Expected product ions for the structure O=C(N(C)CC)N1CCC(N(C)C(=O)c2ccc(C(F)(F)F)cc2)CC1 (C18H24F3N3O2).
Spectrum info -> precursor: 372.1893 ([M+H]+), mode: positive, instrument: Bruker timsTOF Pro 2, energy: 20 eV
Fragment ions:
- major: 313.117,256.095,372.191,254.079,86.060,169.134
- moderate: 110.061,173.022,269.126
CCS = 187.8
